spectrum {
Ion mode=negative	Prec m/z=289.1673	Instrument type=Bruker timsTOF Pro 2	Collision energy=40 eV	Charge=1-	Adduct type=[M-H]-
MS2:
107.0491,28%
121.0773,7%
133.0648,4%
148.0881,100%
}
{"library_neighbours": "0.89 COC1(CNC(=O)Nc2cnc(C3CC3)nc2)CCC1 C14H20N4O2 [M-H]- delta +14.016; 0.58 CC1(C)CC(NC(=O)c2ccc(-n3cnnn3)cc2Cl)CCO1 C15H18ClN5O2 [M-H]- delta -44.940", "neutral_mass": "290.1743", "formula": "C15H22N4O2", "fragments": "148.0881 C8H10N3-, 121.0773 C7H9N2-", "smiles": "C(c1ncc(NC(=O)NC2CC(OCC)C2)cn1)C1CC1"}
